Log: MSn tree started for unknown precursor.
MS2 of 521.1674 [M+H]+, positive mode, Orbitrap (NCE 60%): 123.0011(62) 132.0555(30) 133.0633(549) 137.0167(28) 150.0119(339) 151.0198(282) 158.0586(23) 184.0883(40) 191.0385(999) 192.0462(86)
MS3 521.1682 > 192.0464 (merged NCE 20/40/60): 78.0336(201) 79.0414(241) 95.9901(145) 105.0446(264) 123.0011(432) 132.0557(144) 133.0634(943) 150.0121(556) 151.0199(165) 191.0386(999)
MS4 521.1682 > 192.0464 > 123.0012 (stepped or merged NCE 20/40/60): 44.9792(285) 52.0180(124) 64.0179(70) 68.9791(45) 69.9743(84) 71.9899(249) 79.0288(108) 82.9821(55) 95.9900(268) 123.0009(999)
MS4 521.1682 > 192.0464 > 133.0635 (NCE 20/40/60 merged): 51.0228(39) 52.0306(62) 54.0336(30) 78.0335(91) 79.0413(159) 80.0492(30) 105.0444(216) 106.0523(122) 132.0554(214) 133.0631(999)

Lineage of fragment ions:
C27H29N4O3S2+ -(C19H21O3S)-> C8H8N4S+ -(CHNS)-> C7H7N3+
Candidate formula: C27H28N4O3S2
What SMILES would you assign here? Cc1cc(OCc2nnc(SC3CCCC3)n2-c2cccnc2)ccc1-c1ccc(S(C)(=O)=O)cc1
